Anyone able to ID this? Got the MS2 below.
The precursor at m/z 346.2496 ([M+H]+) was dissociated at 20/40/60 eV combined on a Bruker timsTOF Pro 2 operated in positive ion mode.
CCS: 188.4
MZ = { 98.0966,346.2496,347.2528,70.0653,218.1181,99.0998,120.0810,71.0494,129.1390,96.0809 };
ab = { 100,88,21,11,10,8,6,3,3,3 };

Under [M+H]+, neutral M equals 346.2496 - 1.0073 = 345.2423 Da.
Formula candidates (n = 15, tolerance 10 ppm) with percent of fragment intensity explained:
C20H31N3O2 +2.0 ppm, 82%
C13H28FN9O +6.5 ppm, 76%
C16H27N9 +9.8 ppm, 74%
Highest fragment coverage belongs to C20H31N3O2, which deviates by +2.0 ppm and has RDBE 7.
Working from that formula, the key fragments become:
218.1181 C13H16NO2+, loss of C7H16N2
129.1390 C7H17N2+, loss of C13H15NO2
120.0810 C8H10N+, loss of C12H22N2O2
98.0966 C6H12N+, loss of C14H20N2O2
71.0494 C4H7O+, loss of C16H25N3O
70.0653 C4H8N+, loss of C16H24N2O2
These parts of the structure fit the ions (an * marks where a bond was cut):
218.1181 *CC(NC(=O)C1CCCO1)c1ccccc1
129.1390 *N(C)C1CCN(C)CC1
120.0810 *CC(N*)c1ccccc1
98.0966 *C1CCN(C)CC1
Match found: C20H31N3O2 / CN1CCC(N(C)CC(NC(=O)C2CCCO2)c2ccccc2)CC1
